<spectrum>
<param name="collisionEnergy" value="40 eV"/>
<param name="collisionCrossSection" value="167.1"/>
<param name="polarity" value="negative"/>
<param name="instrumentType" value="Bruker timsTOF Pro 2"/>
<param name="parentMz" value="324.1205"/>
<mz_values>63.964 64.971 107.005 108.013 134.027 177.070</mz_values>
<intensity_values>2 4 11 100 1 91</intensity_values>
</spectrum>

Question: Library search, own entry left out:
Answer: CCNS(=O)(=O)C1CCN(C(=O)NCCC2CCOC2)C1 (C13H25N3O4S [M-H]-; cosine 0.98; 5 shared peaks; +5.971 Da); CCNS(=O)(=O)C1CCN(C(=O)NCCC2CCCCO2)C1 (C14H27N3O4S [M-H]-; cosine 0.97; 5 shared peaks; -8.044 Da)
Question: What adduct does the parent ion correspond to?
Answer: [M-H]-
Question: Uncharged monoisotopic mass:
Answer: 325.1272
Question: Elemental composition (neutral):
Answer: C12H21F2N3O3S
Question: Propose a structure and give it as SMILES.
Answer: CCNS(=O)(=O)C1CCN(C(=O)NCC2(C(F)F)CC2)C1
Question: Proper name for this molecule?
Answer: N-{[1-(difluoromethyl)cyclopropyl]methyl}-3-(ethylsulfamoyl)pyrrolidine-1-carboxamide
